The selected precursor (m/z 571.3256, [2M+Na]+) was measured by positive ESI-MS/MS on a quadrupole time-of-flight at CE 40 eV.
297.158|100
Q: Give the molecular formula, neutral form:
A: C16H22N2O2
Q: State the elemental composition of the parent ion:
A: C32H44N4NaO4+
Q: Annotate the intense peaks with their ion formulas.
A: 297.158 C16H22N2NaO2+
Q: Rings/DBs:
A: 7
